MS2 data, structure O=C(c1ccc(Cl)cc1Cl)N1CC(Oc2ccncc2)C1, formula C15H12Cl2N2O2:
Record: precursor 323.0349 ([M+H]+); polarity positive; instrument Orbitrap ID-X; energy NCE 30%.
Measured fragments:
strong (>30%): 172.956 [C7H3Cl2O+]
medium (5-30%): 185.987 [C8H6Cl2N+] 197.987 [C9H6Cl2N+] 227.998 [C10H8Cl2NO+]
weak (<5%): 57.033 [C3H5O+] 96.044 [C5H6NO+] 171.972 [C7H4Cl2N+] 267.993
